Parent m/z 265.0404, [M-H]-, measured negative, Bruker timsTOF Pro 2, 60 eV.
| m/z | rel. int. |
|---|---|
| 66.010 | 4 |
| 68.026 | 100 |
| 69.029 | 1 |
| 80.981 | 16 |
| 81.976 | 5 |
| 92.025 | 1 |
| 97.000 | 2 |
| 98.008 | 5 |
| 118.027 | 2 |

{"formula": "C10H10N4O3S", "fragments": "98.008 C4H4NS-, 80.981 C4HS-, 68.026 C2H2N3-", "smiles": "c1ncn(CCC(=O)Nc2cc(C(=O)O)cs2)n1"}
